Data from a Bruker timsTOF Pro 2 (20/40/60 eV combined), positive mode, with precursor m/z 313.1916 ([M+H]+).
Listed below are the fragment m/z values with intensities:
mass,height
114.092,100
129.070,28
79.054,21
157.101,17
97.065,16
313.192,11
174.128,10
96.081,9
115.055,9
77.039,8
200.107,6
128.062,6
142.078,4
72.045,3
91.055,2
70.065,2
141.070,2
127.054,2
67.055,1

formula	C19H24N2O2
smiles	N(C(=O)NCC1CC12CCc1ccccc12)C1CC2CCC1O2
